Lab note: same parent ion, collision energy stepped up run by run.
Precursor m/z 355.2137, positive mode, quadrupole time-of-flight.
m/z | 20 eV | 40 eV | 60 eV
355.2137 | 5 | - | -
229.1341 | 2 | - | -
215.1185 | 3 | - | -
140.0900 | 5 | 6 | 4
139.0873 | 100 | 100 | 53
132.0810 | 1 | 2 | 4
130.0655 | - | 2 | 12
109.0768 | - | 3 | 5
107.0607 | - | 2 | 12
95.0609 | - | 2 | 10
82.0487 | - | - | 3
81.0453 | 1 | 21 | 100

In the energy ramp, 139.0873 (C7H11N2O+) starts as the base peak and 81.0453 (C4H5N2+) ends as it.
- Which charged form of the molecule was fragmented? [M+H]+
- Assign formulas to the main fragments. 139.0873 C7H11N2O+, 130.0655 C9H8N+, 107.0607 C6H7N2+, 81.0453 C4H5N2+
- Which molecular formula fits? C20H26N4O2
- Identified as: (3S)-N-cyclopropyl-2-{[1-(2-methoxyethyl)-1H-pyrazol-4-yl]methyl}-1,2,3,4-tetrahydroisoquinoline-3-carboxamide
- Translate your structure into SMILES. COCCn1cc(CN2Cc3ccccc3CC2C(=O)NC2CC2)cn1
